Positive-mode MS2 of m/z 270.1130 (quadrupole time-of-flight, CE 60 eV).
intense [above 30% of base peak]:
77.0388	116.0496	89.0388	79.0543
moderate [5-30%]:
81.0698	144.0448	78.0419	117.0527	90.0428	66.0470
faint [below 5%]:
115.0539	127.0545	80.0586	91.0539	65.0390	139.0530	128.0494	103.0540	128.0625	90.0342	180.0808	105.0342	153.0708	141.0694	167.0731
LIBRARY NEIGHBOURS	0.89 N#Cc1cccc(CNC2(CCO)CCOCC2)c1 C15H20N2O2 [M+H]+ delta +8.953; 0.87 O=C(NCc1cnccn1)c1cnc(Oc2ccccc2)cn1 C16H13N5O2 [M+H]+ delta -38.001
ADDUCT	[M+H]+
FORMULA	C16H15NO3
FRAGMENTS	144.0448 C9H6NO+; 116.0496 C8H6N+; 81.0698 C6H9+; 79.0543 C6H7+; 77.0388 C6H5+
DIAGNOSTIC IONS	77.0388 = phenyl
SMILES	O=C(OC1(C2CC2)CC1)c1coc(-c2ccccc2)n1
